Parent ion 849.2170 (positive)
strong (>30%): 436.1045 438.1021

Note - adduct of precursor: [2M+Na]+
Give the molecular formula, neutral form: C21H20ClN3O4
MS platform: Bruker timsTOF Pro 2
Energy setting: 20 eV
CCS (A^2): 271.0
